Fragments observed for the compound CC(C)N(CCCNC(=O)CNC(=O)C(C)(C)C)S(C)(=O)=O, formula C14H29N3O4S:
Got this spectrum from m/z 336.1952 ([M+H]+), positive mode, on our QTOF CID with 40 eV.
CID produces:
- +++ 30-100%: 108.012, 136.044, 150.059, 153.070, 178.090
- ++ 5-30%: 85.065, 114.092, 142.087, 195.117
- + 0-5%: 110.008, 115.087, 138.039, 152.055, 155.066, 165.070, 210.091
